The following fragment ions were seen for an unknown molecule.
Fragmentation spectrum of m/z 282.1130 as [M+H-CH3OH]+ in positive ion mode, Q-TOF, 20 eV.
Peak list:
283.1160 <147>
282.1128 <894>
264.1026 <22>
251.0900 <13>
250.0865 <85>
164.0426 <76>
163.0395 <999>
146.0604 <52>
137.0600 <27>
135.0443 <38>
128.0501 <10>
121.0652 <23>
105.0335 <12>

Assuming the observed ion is [M+H-CH3OH]+, M is 282.1130 + 31.0189 = 313.1319 Da.
A 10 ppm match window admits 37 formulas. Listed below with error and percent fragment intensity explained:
C9H21FN5O4P +1.3 ppm, 81%
C18H19NO4 +1.7 ppm, 84%
C15H20FNO5 -2.0 ppm, 77%
C8H17F2N7O4 +3.0 ppm, 83%
C15H23NO4S -9.1 ppm, 77%
Parsimony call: C18H19NO4 (+1.7 ppm, RDBE 10) beats C8H17F2N7O4, which covers the fragments equally but needs more heteroatom kinds.
Formulas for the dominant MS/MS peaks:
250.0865 C16H12NO2+, loss of methanol (CH4O)
163.0395 C9H7O3+, loss of C8H9N
146.0604 C9H8NO+, loss of C8H8O2
135.0443 C8H7O2+, loss of C9H9NO
So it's COC(=O)c1cccc(C(=O)Nc2cccc(C(C)OC)c2)c1, which fits C18H19NO4.
